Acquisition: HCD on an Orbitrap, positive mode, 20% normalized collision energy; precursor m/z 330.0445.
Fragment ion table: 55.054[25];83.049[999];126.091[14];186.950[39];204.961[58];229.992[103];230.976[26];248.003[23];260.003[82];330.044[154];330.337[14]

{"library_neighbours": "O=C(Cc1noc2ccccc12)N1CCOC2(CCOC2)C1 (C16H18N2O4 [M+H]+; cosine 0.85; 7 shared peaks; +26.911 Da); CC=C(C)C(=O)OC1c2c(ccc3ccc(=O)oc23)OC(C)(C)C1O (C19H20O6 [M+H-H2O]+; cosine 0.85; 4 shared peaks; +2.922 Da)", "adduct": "[M+H]+", "neutral_mass": "329.0375", "formula": "C12H16BrN3O3", "fragments": "260.003 C8H11BrN3O2+; 229.992 C7H9BrN3O+; 186.950 C5H4BrN2O+; 83.049 C5H7O+", "smiles": "Cn1cc(Br)c(C(=O)N2CCOC3(CCOC3)C2)n1"}
